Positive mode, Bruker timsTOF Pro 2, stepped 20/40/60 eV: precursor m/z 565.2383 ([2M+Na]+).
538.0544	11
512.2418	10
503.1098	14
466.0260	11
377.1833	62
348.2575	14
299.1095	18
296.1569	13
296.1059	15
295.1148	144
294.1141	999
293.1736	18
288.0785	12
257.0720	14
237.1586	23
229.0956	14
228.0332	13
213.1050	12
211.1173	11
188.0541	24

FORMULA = C13H21NO3S
